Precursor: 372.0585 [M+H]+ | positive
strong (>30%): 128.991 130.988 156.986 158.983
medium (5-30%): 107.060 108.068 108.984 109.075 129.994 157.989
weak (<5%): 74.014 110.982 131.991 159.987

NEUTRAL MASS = 371.0507
FORMULA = C15H15ClFN3O3S
SMILES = Cn1cc(C2CS(=O)(=O)CCN2C(=O)c2ccc(Cl)c(F)c2)cn1
INSTRUMENT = Bruker timsTOF Pro 2
COLLISION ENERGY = 60 eV
CCS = 188.4
